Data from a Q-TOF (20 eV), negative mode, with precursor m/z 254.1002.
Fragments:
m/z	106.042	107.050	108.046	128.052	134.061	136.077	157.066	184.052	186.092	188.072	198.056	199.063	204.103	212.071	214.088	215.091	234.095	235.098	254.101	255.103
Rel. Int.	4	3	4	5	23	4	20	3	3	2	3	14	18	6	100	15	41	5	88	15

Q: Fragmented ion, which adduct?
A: [M-H]-
Q: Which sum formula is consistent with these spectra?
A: C13H15F2NO2
Q: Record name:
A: rac-(1R,3S)-2,2-difluoro-N-[(3-hydroxyphenyl)methyl]-N,3-dimethylcyclopropane-1-carboxamide
Q: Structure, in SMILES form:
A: CC1C(C(=O)N(C)Cc2cccc(O)c2)C1(F)F
